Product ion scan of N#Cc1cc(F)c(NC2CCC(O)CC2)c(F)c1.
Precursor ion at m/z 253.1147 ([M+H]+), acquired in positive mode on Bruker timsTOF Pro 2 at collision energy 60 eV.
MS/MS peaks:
strong (above 30% of base peak) at m/z 108.025, 101.018.
medium (5-30%) at m/z 77.042, 79.055, 128.032 [C6H4F2N+].
